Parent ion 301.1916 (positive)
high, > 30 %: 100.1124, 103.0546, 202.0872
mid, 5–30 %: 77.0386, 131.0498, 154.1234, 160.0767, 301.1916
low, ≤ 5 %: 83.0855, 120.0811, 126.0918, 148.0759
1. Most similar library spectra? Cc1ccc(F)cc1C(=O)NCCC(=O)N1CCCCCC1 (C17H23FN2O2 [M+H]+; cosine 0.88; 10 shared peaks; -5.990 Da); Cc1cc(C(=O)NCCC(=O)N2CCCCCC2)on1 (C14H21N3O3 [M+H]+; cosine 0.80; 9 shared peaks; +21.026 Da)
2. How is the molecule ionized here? [M+H-NH3]+
3. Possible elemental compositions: C18H27N3O2 (+1.7 ppm), C15H31N3O2S (-8.9 ppm), C13H25F2N7 (-9.7 ppm); 12 CHNOPSFCl formulas within 10 ppm
4. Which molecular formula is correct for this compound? C18H27N3O2
5. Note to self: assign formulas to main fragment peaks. 202.0872 C12H12NO2+; 103.0546 C8H7+; 100.1124 C6H14N+
6. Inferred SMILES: CC1CCCN(C(=O)CCNC(=O)C(C)(N)c2ccccc2)C1
7. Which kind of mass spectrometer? Bruker timsTOF Pro 2
8. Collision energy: 20/40/60 eV combined
9. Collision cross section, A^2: 177.0
